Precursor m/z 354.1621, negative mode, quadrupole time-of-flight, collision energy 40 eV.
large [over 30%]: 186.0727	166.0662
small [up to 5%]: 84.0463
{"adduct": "[M-H]-", "neutral_mass": "355.1696", "candidate_formulas": "C20H22FN3O2 (-0.6 ppm), C21H26NO2P (-2.1 ppm), C20H25N3OS (-6.9 ppm), C12H27ClFN7S (-7.7 ppm); 44 CHNOPSFCl formulas within 10 ppm", "formula": "C20H22FN3O2", "fragments": "186.0727 C12H9FN-; 166.0662 C12H8N-; 84.0463 C4H6NO-", "smiles": "C(C)(CN1CCCC1=O)NC(=O)c1cc(C2CC2)nc2ccc(F)cc12"}
